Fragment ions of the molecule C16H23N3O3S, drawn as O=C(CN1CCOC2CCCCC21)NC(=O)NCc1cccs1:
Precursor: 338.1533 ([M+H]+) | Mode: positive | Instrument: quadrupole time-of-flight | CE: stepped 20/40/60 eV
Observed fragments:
strong (>30%): 154.1232 [C9H16NO+] 225.1241 [C11H17N2O3+]
medium (5-30%): 81.0700 [C6H9+] 97.0111 [C5H5S+] 127.0508 [C5H7N2O2+] 199.1447 [C10H19N2O2+] 338.1539 [C16H24N3O3S+]
weak (<5%): 110.0970 [C7H12N+]
